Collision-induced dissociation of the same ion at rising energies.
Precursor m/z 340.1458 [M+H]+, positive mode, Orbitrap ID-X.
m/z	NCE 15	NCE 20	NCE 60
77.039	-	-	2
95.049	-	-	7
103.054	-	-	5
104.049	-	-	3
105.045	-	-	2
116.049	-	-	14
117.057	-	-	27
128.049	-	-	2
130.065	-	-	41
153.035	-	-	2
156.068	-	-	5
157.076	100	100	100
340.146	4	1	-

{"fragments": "157.076 C10H9N2+; 130.065 C9H8N+; 117.057 C8H7N+; 116.049 C8H6N+", "formula": "C19H18FN3O2", "smiles": "c1(-n2ccc(CN(C)C(=O)c3cccc(OC)c3F)n2)ccccc1"}
